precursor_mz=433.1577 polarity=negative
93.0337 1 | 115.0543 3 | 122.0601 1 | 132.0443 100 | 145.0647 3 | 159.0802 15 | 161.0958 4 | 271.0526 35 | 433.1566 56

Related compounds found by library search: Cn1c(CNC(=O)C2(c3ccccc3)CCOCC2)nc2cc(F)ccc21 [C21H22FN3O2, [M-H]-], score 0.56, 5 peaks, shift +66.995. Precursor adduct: [M-H]-. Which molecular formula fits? C25H26N2O3S. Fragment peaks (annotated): 161.0958 C11H13O-; 159.0802 C11H11O-; 145.0647 C10H9O-; 132.0443 C8H6NO-. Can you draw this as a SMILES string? c1ccc(CNC(=O)Cc2ccc(NC(=O)C3(c4ccccc4)CCOCC3)cc2)s1. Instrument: Orbitrap ID-X. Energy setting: merged NCE 20/30/60.
